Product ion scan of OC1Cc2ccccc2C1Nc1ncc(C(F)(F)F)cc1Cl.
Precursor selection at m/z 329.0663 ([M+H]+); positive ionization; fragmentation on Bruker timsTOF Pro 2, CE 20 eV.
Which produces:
105.071 | 2; 133.065 | 100; 197.009 | 9
Ion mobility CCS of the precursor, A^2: 167.7
